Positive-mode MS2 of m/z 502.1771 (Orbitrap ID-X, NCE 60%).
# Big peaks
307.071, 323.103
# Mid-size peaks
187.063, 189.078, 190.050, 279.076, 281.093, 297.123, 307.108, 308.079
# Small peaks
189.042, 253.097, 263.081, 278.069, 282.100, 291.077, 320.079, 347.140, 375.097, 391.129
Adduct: [M+H]+
Formula: C28H24FN3O5
Class: Ethers
Smiles: O=C(Nc1ccc(Oc2ccnc3cc(OC)c(OC)cc23)cc1)C1(C(=O)Nc2ccc(F)cc2)CC1
Name: Cabozantinib
